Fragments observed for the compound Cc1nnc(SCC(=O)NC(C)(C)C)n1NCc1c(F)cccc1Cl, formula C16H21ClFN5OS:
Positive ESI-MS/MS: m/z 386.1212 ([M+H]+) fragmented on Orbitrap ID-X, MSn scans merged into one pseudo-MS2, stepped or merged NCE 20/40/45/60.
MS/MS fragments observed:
42.034 Th, 33
57.975 Th, 71
58.052 Th, 21
69.045 Th, 18
75.023 Th, 60
99.001 Th, 33
113.040 Th, 18
116.028 Th, 76
122.040 Th, 21
123.035 Th, 27
128.028 Th, 71
129.010 Th, 20
139.006 Th, 39
156.022 Th, 56
158.017 Th, 100
173.049 Th, 25
